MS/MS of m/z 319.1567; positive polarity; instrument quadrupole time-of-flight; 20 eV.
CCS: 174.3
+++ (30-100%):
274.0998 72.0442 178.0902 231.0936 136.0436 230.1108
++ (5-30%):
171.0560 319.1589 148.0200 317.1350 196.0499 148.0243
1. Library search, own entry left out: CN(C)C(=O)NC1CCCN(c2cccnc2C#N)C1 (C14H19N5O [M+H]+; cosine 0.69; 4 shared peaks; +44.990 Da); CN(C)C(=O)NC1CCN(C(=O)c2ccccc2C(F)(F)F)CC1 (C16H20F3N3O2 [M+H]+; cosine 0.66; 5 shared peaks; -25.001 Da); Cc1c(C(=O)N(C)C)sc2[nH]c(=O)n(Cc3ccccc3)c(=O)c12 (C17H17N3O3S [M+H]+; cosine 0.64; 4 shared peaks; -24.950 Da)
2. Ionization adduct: [M+H]+
3. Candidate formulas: C16H19FN4O2 (+0.7 ppm), C10H21F3N4O4 (-6.5 ppm), C8H24ClFN8S (-7.2 ppm), C12H15FN10 (+9.1 ppm); 39 CHNOPSFCl formulas within 10 ppm
4. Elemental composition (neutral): C16H19FN4O2
5. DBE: 9
6. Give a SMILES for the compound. CN(C)C(=O)NC1CCN(C(=O)c2ccc(F)c(C#N)c2)CC1
